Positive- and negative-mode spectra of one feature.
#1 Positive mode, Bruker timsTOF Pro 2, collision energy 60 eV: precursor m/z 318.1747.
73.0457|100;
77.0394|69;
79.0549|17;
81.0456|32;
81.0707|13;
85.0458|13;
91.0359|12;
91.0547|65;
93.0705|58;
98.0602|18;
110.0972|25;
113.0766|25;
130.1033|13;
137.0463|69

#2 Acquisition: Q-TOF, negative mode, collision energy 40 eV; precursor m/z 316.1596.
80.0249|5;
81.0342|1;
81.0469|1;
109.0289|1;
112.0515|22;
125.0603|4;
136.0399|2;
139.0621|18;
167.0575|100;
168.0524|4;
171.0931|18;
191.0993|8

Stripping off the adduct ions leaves 317.1674 from 318.1747 as [M+H]+; 317.1669 from 316.1596 as [M-H]-.
FORMULA: C13H21F2N5O2
FRAGMENTS: from the [M+H]+ precursor, 137.0463 C5H5N4O+, 113.0766 C7H10F+, 110.0972 C7H12N+, 98.0602 C5H8NO+, 73.0457 C4H6F+
SMILES: COCc1nnc(CNC(=O)N2CC(C)C(F)(F)C(C)C2)[nH]1
